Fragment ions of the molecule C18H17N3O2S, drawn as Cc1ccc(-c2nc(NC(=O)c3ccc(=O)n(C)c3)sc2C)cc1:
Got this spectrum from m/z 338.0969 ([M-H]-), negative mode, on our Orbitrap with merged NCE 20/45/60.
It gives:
41.998 157 CNO-
133.040 44 C7H5N2O-
176.045 652
280.108 59
338.096 999 C18H16N3O2S-
